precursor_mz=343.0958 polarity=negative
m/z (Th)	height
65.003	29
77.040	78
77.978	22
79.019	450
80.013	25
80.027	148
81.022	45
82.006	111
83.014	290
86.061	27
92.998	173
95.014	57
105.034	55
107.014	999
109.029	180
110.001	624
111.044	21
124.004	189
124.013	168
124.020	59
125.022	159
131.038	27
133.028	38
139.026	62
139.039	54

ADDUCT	[M-H]-
NEUTRAL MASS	344.1042
FORMULA	C14H20N2O6S
SMILES	COC(=O)c1ccc(S(=O)(=O)NC2CC(N3CCOCC3)C2)o1
INSTRUMENT	Bruker timsTOF Pro 2
COLLISION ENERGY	60 eV
CCS	185.4
